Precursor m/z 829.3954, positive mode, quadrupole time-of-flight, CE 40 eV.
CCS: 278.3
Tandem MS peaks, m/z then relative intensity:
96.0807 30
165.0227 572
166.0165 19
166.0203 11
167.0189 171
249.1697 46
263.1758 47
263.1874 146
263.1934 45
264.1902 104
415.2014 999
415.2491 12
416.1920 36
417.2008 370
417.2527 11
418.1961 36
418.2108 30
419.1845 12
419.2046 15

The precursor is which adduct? [2M+H]+. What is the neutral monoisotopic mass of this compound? 414.1935. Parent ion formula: C42H55Cl2N12O2+. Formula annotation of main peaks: 415.2014 C21H28ClN6O+; 263.1874 C14H23N4O+; 249.1697 C13H21N4O+. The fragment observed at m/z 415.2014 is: C21H28ClN6O+. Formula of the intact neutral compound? C21H27ClN6O. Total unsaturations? 11. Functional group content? tertiary amine, aniline nitrogen, pyridine, piperidine, imidazole, aryl chloride. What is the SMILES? CC(C)N(C)c1cnn(C2CCCN(Cc3cnc4ccc(Cl)cn34)C2)c(=O)c1.
